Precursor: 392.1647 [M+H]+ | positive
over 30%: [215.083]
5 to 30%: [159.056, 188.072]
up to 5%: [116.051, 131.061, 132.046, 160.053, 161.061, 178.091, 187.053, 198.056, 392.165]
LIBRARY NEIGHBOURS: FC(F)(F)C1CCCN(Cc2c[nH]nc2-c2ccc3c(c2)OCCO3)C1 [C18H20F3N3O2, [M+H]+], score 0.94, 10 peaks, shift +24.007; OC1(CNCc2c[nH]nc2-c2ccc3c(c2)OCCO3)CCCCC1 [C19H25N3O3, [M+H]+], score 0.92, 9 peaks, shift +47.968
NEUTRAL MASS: 391.1566
FORMULA: C19H25N3O4S
RDBE: 9
SMILES: CCS(=O)(=O)C1CCN(Cc2c[nH]nc2-c2ccc3c(c2)OCCO3)CC1
INSTRUMENT: Bruker timsTOF Pro 2
COLLISION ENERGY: 20/40/60 eV combined
CCS: 190.6
